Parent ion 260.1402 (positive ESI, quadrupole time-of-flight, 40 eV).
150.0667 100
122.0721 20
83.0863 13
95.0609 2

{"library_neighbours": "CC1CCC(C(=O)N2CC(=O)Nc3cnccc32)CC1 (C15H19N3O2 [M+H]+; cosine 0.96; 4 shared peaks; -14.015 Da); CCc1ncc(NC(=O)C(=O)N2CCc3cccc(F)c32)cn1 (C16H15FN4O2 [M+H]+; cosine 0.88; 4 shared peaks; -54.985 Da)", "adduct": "[M+H]+", "formula": "C14H17N3O2", "smiles": "O=C1CN(C(=O)C2CCCCC2)c2ccncc2N1"}
